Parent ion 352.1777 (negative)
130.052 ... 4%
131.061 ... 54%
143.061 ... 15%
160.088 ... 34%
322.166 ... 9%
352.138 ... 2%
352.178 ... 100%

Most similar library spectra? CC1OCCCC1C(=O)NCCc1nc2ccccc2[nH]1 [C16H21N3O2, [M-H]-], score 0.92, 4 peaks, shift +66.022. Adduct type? [M-H]-. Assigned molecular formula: C19H23N5O2. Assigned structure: Cn1nccc1C1OCCCC1C(=O)NCCc1nc2ccccc2[nH]1. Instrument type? Bruker timsTOF Pro 2. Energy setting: 20/40/60 eV combined. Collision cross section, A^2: 193.4.
